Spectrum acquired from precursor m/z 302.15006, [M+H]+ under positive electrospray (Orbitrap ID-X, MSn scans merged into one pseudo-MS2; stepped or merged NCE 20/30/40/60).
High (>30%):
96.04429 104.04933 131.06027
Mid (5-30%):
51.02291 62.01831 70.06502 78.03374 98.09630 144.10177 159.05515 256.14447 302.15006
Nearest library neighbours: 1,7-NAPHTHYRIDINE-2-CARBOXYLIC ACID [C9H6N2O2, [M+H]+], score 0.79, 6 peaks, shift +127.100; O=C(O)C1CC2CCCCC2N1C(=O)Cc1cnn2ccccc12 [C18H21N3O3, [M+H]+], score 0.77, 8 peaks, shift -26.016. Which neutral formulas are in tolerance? C16H19N3O3 (+0.5 ppm), C9H25ClN5O2P (-2.2 ppm), C13H26ClF2NS (-4.9 ppm); 15 CHNOPSFCl formulas within 5 ppm. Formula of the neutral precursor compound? C16H19N3O3. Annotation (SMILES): CC1(C(=O)O)CCCN(C(=O)Cc2cnn3ccccc23)C1.
